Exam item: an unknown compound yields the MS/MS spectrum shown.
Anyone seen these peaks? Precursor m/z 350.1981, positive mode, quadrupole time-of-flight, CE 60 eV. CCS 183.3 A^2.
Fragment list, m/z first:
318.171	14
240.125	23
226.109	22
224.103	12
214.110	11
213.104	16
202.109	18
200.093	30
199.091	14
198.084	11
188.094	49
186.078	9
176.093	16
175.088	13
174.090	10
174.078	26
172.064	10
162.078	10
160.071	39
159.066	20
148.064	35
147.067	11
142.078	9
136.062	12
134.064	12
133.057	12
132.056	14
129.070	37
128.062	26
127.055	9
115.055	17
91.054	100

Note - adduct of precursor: [M+H]+. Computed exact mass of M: 349.1903. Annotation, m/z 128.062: C10H8+. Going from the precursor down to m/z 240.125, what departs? C7H10O. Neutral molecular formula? C20H23N5O. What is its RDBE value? 12. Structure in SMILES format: OCC1(c2ccccc2)CCCN(c2ncnc3c2ncn3C2CC2)C1. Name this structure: [1-(9-cyclopropyl-9H-purin-6-yl)-3-phenylpiperidin-3-yl]methanol.
